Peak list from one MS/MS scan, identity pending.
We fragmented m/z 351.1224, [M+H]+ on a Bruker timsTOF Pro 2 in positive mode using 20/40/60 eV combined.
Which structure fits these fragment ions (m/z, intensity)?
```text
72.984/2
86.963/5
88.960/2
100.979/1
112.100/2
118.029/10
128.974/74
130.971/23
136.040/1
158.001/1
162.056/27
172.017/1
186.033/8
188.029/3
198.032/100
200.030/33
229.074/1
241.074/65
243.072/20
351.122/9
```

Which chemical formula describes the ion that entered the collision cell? C16H20ClN4O3+. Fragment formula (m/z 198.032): C9H9ClNO2+. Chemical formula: C16H19ClN4O3. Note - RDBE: 9. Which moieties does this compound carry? amide, tertiary amine, furan, aryl chloride. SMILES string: O=C(c1ccoc1Cl)N1CCCN(Cc2noc(C3CC3)n2)CC1.
